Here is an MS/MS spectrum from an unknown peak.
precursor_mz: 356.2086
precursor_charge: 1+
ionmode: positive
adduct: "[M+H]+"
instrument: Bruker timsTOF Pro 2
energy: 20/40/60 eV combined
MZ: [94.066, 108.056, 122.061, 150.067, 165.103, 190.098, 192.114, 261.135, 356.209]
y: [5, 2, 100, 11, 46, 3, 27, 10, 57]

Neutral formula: C19H25N5O2. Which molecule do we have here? 4-(1,5-dimethyl-1H-pyrrole-2-carbonyl)-2-[2-(pyrrolidin-1-yl)pyrimidin-4-yl]morpholine. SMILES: Cc1ccc(C(=O)N2CCOC(c3ccnc(N4CCCC4)n3)C2)n1C.
